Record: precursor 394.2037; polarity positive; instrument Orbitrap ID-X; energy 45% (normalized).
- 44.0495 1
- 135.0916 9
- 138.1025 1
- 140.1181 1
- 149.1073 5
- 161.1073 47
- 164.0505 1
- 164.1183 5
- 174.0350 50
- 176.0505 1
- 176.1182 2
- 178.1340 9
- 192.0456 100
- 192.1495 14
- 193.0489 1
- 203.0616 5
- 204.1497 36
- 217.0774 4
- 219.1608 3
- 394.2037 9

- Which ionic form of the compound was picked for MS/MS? [M+H]+
- Give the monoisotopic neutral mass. 393.1965
- Which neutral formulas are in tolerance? C22H24FN5O (-0.2 ppm), C17H24F5N5 (+3.1 ppm), C14H31N7O2S2 (-4.2 ppm), C20H29FN3O2P (-4.4 ppm), C17H27N7O2S (+4.4 ppm); 33 CHNOPSFCl formulas within 5 ppm
- Suggest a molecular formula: C22H24FN5O
- Interpreted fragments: 204.1497 C12H18N3+, 192.1495 C11H18N3+, 178.1340 C10H16N3+, 174.0350 C10H5FNO+, 161.1073 C10H13N2+
- Unsaturation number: 13
- SMILES: Cc1nc(C2CCN(C(=O)c3cc(F)cc4cccnc34)CC2)c2n1CCNC2
